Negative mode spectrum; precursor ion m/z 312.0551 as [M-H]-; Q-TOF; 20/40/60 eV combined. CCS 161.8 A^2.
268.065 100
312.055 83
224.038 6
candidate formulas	C13H15NO6S (+1.2 ppm), C14H8F5N3 (-4.7 ppm), C11H14F3NO4S (+9.0 ppm); 65 CHNOPSFCl formulas within 10 ppm
formula	C13H15NO6S
fragments	268.065 C12H14NO4S-, 224.038 C10H10NO3S-
rdbe	7
groups	carboxylic acid, sulfonamide, benzene ring, morpholine
smiles	O=C(O)C1CN(S(=O)(=O)c2cccc3c2OCC3)CCO1
